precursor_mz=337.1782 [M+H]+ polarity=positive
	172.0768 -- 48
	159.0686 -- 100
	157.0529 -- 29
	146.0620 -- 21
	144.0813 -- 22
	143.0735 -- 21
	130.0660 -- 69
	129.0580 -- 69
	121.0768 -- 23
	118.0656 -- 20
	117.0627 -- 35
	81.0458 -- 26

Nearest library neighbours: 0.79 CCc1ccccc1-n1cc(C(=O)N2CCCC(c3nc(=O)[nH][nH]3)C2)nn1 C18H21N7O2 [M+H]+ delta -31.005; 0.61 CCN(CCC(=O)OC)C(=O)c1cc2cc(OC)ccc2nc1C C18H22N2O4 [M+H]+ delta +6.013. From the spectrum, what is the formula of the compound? C18H20N6O. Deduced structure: CCc1ccccc1-n1cc(C(=O)N2CCC(c3ccn[nH]3)C2)nn1. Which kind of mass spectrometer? Bruker timsTOF Pro 2. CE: 60 eV. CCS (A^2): 183.9.
